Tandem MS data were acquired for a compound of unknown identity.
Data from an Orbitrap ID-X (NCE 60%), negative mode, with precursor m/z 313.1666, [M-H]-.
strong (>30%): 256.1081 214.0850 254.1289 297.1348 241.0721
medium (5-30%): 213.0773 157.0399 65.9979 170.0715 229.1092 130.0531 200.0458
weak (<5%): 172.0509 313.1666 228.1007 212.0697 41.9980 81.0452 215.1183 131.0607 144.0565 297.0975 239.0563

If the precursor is [M-H]-, then M = 313.1666 + 1.0073 = 314.1739 Da.
Candidate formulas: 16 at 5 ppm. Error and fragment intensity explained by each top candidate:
C17H30OS2 +0.2 ppm, 46%
C17H22N4O2 -1.3 ppm, 97%
C8H24FN8O2P -1.6 ppm, 74%
C9H24ClFN8O -2.2 ppm, 68%
Selected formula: C17H22N4O2 (error -1.3 ppm, RDBE 9).
Breaking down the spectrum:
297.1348 C16H17N4O2-, loss of CH4
256.1081 C14H14N3O2-, loss of C3H7N
254.1289 C15H16N3O-, loss of C2H5NO
241.0721 C12H9N4O2-, loss of C5H12
214.0850 C11H10N4O-, loss of C6H11O
The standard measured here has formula C17H22N4O2 and structure COc1cc(Nc2ccc(NC(=O)CC(C)C)cc2)nc(C)n1.
